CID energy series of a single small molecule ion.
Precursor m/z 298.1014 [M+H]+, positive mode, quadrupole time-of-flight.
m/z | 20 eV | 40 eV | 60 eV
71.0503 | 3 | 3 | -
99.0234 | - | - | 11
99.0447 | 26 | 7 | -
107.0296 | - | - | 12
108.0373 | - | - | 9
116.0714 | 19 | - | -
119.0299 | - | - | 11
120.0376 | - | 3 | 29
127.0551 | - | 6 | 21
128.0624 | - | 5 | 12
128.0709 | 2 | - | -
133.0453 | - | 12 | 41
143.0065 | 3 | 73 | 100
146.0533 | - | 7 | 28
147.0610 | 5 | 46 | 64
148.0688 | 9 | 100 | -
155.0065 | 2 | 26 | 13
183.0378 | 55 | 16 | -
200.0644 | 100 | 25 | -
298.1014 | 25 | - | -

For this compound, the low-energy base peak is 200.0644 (C10H12ClFN+) and the high-energy base peak is 143.0065 (C7H5ClF+).
{"fragments": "200.0644 C10H12ClFN+; 183.0378 C10H9ClF+; 155.0065 C8H5ClF+; 148.0688 C10H9F+; 147.0610 C10H8F+; 146.0533 C10H7F+; 143.0065 C7H5ClF+; 133.0453 C9H6F+", "formula": "C15H17ClFNO2", "smiles": "O=C(NCC1(c2ccc(F)cc2Cl)CC1)C1CCOC1", "name": "N-{[1-(2-chloro-4-fluorophenyl)cyclopropyl]methyl}oxolane-3-carboxamide"}
